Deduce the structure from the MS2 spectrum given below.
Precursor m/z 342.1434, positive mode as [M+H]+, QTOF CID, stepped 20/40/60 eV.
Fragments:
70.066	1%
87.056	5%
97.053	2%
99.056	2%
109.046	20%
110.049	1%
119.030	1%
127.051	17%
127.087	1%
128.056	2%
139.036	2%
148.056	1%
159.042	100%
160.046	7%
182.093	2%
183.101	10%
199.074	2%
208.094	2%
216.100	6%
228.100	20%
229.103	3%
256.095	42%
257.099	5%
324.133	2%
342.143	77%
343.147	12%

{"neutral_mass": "341.1351", "precursor_ion": "C16H19F3N3O2+", "fragments": "256.095 C13H13F3NO+, 228.100 C12H13F3N+, 216.100 C11H13F3N+, 159.042 C8H6F3+, 127.051 C5H7N2O2+, 87.056 C3H7N2O+", "formula": "C16H18F3N3O2", "rdbe": "8", "groups": "amide, imide, tertiary amine, urea, benzene ring, trifluoromethyl", "smiles": "O=C(CN(Cc1ccccc1C(F)(F)F)C1CC1)N1CCNC1=O"}
